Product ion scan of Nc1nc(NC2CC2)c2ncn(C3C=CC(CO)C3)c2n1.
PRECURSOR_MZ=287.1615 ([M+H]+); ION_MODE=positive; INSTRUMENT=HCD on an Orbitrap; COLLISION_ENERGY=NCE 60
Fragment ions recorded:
mass/charge: 58.065 79.054 95.049 109.050 134.046 150.064 174.077 191.104
height: 30 87 23 27 63 100 56 53
assignment: [C3H8N+] [C6H7+] [C6H7O+] - [C5H4N5+] [C5H6N6+] [C8H8N5+] [C8H11N6+]
